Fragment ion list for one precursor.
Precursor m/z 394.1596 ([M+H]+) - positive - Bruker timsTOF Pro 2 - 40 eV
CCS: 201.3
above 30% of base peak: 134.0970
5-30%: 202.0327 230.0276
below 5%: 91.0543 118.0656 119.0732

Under [M+H]+, neutral M equals 394.1596 - 1.0073 = 393.1523 Da.
118 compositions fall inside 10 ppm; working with C22H23N3O2S (+3.1 ppm; RDBE 13).
Sub-formulas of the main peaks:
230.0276 C12H8NO2S+, loss of C10H16N2
202.0327 C11H8NOS+, loss of C11H16N2O
134.0970 C9H12N+, loss of C13H12N2O2S
119.0732 C8H9N+, loss of C14H15N2O2S
118.0656 C8H8N+, loss of C14H16N2O2S
Substructure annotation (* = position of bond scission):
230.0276 *C(=O)c1cnc(-c2ccc3c(c2)CCO3)s1
202.0327 *c1cnc(-c2ccc3c(c2)CCO3)s1
134.0970 *Cc1ccccc1N(C)C
119.0732 *c1ccccc1N(C)C
It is 2-(2,3-dihydro-1-benzofuran-5-yl)-N-{[2-(dimethylamino)phenyl]methyl}-N-methyl-1,3-thiazole-5-carboxamide, C22H23N3O2S; SMILES string CN(Cc1ccccc1N(C)C)C(=O)c1cnc(-c2ccc3c(c2)CCO3)s1.
